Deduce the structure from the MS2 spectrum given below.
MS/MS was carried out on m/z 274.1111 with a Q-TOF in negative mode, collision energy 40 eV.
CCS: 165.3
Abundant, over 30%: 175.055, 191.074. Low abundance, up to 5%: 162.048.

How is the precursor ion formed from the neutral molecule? [M-H]-
Composition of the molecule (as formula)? C13H14FN5O
Best-matching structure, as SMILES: O=C(NCc1nc(-c2ccc(F)cc2)n[nH]1)NC1CC1
